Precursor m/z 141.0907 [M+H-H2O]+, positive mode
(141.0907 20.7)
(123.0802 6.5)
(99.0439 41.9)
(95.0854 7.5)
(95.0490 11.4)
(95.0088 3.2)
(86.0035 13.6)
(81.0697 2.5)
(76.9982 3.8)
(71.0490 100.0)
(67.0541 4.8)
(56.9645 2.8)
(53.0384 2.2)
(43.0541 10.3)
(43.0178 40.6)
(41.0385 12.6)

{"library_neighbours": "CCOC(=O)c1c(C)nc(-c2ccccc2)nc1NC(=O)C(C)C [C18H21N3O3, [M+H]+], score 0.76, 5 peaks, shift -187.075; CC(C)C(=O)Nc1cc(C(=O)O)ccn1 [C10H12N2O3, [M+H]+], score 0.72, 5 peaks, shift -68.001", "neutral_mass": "158.0943", "formula": "C8H14O3", "precursor_ion": "C8H13O2+", "fragments": "123.0802 C8H11O+; 99.0439 C5H7O2+; 95.0854 C7H11+; 95.0490 C6H7O+; 71.0490 C4H7O+; 43.0541 C3H7+; 43.0178 C2H3O+; 41.0385 C3H5+", "neutral_losses": "H2O (water) to 123.0802; CH2O2 (formic acid (or H2O + CO)) to 95.0854", "rdbe": "2", "smiles": "CC(CC1CCCO1)C(=O)O", "name": "2-methyl-3-(oxolan-2-yl)propanoic Acid", "instrument": "Orbitrap ID-X, MSn scans merged into one pseudo-MS2", "collision_energy": "NCE 20/30/40/60 merged"}
